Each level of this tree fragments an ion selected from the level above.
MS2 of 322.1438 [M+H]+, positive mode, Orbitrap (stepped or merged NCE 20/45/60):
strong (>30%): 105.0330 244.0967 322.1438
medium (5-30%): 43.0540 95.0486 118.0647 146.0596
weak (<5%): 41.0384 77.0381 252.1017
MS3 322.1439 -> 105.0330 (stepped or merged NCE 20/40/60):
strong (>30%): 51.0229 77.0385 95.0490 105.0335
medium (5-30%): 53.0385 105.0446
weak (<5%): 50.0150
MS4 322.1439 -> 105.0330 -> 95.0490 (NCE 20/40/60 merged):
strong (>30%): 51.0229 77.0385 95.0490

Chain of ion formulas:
C20H20NO3+ -(C13H15NO2)-> C7H5O+
1. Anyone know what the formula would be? C20H19NO3
2. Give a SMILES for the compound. Cc1c(C(=O)c2ccccc2)oc2cc(NC(=O)C(C)C)ccc12
